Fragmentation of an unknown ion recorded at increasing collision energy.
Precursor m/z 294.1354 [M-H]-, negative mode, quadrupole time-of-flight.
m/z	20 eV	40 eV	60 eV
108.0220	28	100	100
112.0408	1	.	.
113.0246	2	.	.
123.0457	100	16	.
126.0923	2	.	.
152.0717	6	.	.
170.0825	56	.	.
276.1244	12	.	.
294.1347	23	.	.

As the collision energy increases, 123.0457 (C7H7O2-) gives way to 108.0220 (C6H4O2-) as the dominant ion.
Q: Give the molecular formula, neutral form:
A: C15H21NO5
Q: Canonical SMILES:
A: COc1ccccc1OC(C)CNC(=O)C(C)CC(=O)O
